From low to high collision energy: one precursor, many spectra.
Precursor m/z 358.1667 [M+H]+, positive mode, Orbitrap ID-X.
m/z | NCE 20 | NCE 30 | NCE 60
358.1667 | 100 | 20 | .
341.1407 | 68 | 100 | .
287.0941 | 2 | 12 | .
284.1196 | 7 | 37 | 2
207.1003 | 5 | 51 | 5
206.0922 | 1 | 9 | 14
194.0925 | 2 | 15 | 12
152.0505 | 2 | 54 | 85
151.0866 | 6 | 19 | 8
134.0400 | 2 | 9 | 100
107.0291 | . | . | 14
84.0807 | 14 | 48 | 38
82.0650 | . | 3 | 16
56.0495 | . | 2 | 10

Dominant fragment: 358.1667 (C18H21FN5O2+) at low energy, 134.0400 (C8H5FN+) at high energy.
{"formula": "C18H20FN5O2", "smiles": "Cn1c(=O)cc(N2CCCC(N)C2)n(Cc2cc(F)ccc2C#N)c1=O", "name": "Trelagliptin"}
